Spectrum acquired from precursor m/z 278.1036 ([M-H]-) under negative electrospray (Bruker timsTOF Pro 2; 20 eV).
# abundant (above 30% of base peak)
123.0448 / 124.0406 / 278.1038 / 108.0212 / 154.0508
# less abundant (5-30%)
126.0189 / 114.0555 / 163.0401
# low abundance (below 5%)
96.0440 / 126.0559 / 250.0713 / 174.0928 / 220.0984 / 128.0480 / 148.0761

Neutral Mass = 279.1107
Precursor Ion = C14H16NO5-
Fragments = 163.0401 C9H7O3-; 154.0508 C7H8NO3-; 126.0189 C5H4NO3-; 124.0406 C6H6NO2-; 123.0448 C7H7O2-; 114.0555 C5H8NO2-; 108.0212 C6H4O2-
Formula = C14H17NO5
Rdbe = 7
Groups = carboxylic acid; amide; methoxy; benzene ring
Smiles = COc1ccccc1OCC(=O)NC1(C(=O)O)CCC1
Name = 1-[2-(2-methoxyphenoxy)acetamido]cyclobutane-1-carboxylic acid
